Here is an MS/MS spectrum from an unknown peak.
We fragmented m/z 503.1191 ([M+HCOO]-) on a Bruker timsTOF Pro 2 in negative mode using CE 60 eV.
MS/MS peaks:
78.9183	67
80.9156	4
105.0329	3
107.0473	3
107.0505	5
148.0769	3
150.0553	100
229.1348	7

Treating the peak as [M+HCOO]- leaves a neutral of 503.1191 - 44.9982 = 458.1209 Da.
The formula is C23H27BrN2O3 (+0.9 ppm, RDBE 11).
Taking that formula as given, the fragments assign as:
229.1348 C14H17N2O-, loss of C10H11BrO4
150.0553 C8H8NO2-, loss of C16H20BrNO3
107.0505 C7H7O-, loss of C17H21BrN2O4
78.9183 Br-, loss of C24H28N2O5; bromide
Give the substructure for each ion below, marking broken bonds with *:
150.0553 *Oc1ccc(CC(N)=O)cc1
Identification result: N-{1-[(4-bromophenyl)methyl]cyclohexyl}-2-[4-(carbamoylmethyl)phenoxy]acetamide (C23H27BrN2O3) with SMILES NC(=O)Cc1ccc(OCC(=O)NC2(Cc3ccc(Br)cc3)CCCCC2)cc1.
